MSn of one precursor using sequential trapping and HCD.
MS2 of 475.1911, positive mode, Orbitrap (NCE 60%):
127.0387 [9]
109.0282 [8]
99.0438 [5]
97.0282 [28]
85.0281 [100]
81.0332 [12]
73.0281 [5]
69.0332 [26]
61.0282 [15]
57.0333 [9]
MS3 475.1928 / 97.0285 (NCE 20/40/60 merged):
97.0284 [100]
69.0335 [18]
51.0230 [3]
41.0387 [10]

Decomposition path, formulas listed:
C20H31N2O11+, minus C15H26N2O9 gives C5H5O2+
Adduct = [M+NH4]+
Formula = C20H27NO11
Np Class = Amino acids and Peptides / Amino acid glycosides / Cyanogenic glycosides
Smiles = N#CC(OC1OC(COC2OC(CO)C(O)C(O)C2O)C(O)C(O)C1O)c1ccccc1
Main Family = Rosaceae
